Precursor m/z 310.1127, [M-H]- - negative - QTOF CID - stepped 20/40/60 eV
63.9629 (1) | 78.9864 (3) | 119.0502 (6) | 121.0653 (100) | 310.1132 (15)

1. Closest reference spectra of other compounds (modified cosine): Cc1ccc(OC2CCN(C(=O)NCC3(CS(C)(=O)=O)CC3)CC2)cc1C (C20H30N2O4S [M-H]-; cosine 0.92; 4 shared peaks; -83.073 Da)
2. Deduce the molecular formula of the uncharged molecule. C15H21NO4S
3. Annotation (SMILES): Cc1ccc(OCCC(=O)NC2CCS(=O)(=O)C2)cc1C
